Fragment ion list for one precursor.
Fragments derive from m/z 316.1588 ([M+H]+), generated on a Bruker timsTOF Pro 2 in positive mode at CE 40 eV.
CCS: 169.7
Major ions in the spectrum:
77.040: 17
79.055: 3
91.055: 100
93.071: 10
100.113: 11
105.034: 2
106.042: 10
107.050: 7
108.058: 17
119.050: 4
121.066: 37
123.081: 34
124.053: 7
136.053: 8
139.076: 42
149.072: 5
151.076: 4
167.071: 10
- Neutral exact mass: 315.1504
- Give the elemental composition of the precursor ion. C15H26NO4S+
- What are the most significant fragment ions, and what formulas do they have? 139.076 C8H11O2+, 121.066 C8H9O+, 91.055 C7H7+
- What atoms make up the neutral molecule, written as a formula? C15H25NO4S
- Which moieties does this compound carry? methoxy; sulfonamide; benzene ring
- Identify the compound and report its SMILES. CCCN(CCC)S(=O)(=O)c1cc(OC)c(C)cc1OC
